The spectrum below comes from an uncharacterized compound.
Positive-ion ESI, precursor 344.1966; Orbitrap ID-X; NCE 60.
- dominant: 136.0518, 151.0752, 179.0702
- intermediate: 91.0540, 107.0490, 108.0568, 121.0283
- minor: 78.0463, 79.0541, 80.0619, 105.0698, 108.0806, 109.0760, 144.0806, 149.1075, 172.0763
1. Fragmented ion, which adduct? [M+H]+
2. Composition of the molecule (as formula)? C19H25N3O3
3. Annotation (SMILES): COc1cc(C)c(C(=O)N2CCCC2c2c(C)n[nH]c2C)cc1OC
